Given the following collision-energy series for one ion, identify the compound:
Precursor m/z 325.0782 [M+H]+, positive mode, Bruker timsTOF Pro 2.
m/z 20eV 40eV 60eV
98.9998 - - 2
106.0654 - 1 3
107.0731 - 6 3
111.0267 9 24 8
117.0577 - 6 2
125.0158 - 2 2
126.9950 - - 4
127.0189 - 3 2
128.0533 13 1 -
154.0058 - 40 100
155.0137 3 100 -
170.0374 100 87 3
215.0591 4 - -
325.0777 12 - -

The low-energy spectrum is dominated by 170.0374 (C8H9ClNO+), the high-energy spectrum by 154.0058 (C7H5ClNO+).
Molecular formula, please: C15H17ClN2O2S. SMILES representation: COc1ccc(Cl)cc1NCC(=O)NCCc1cccs1.
